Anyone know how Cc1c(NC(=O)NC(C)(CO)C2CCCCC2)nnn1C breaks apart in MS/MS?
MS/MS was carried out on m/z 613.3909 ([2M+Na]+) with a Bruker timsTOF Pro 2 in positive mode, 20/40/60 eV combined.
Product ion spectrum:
mz <- c(318.1908, 161.0436, 180.1365)
intensity <- c(100, 9, 9)
